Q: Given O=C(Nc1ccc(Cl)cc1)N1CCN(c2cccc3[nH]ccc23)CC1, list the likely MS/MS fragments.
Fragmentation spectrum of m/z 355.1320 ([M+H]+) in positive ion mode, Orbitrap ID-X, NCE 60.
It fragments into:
strong (>30%): 159.092 [C10H11N2+] 157.076 [C10H9N2+] 202.134 [C12H16N3+]
medium (5-30%): 130.065 [C9H8N+] 131.060 [C8H7N2+] 185.108 [C12H13N2+] 156.068 [C10H8N2+] 158.084 [C10H10N2+] 117.057 [C8H7N+] 132.081 145.076 [C9H9N2+] 131.073 132.068 [C8H8N2+]
weak (<5%): 126.010 [C6H5ClN+] 70.065 [C4H8N+] 44.049 [C2H6N+] 170.084 [C11H10N2+] 200.119 [C12H14N3+] 143.060 [C9H7N2+] 104.049 [C7H6N+]
